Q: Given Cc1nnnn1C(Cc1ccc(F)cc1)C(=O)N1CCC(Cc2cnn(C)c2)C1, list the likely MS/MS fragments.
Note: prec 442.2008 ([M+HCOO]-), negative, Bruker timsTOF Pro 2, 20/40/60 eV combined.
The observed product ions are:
Big peaks | 109.045 [C7H6F-], 134.041 [C8H5FN-], 396.195 [C20H23FN7O-]
Mid-size peaks | 373.176, 374.178, 442.201
Small peaks | 83.036 [C2H3N4-], 116.049 [C8H6N-], 164.117, 164.121, 300.152 [C17H19FN3O-]
CCS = 197.8
